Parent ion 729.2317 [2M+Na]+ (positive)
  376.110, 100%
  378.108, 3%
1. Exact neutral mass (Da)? 353.1198
2. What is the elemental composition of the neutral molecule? C19H19N3O2S
3. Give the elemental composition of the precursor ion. C38H38N6NaO4S2+
4. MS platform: Bruker timsTOF Pro 2
5. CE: 20 eV
6. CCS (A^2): 263.5
